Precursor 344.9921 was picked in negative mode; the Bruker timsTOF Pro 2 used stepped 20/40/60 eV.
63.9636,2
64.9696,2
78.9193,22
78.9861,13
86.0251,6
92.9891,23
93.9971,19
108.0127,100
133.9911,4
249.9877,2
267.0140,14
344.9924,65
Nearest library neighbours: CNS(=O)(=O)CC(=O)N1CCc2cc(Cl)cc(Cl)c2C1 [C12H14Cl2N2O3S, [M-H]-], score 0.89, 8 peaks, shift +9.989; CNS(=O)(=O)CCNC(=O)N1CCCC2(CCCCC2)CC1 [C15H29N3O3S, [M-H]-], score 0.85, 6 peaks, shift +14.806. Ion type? [M-H]-. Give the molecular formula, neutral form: C12H15BrN2O3S. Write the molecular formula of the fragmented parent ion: C12H14BrN2O3S-. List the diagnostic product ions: 78.9193 = bromide. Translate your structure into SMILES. C(C(=O)N1CCc2c(Br)cccc2C1)S(=O)(=O)NC. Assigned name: 2-(5-bromo-1,2,3,4-tetrahydroisoquinolin-2-yl)-N-methyl-2-oxoethane-1-sulfonamide.
